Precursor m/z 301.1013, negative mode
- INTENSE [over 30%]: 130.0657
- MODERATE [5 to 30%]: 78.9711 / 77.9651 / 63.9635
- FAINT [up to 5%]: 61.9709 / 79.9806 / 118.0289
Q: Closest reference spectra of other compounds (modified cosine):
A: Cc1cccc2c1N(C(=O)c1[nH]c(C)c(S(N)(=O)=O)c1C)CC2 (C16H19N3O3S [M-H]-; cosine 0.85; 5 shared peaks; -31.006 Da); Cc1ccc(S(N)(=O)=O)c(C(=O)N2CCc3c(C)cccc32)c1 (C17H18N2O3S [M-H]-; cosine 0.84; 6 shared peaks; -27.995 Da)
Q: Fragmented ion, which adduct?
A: [M-H]-
Q: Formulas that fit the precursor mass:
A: C16H18N2O2S (-1.1 ppm), C11H21F3N2S2 (-4.1 ppm), C8H17ClF2N6O2 (+5.4 ppm); 48 CHNOPSFCl formulas within 10 ppm
Q: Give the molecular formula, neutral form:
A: C16H18N2O2S
Q: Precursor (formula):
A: C16H17N2O2S-
Q: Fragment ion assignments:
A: 130.0657 C9H8N-; 77.9651 NO2S-; 63.9635 O2S-
Q: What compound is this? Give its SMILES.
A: Cc1cccc2c1N(Cc1ccccc1S(N)(=O)=O)CC2
Q: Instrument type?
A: Bruker timsTOF Pro 2
Q: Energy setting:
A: 60 eV
Q: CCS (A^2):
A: 172.3
